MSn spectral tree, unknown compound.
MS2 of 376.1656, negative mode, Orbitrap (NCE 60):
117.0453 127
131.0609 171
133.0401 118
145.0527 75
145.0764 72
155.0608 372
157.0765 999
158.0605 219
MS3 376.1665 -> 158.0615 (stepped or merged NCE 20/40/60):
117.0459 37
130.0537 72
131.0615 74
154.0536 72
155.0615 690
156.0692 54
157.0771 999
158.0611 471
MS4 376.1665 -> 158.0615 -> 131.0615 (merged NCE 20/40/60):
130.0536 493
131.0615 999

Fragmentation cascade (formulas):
C22H22N3O3- -(C12H14N2O2)-> C10H8NO-
1. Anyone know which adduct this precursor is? [M-H]-
2. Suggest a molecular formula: C22H23N3O3
3. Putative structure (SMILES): O=C1Cc2cc(CCCC(=O)Nc3ccccc3N3CCCC3=O)ccc2N1
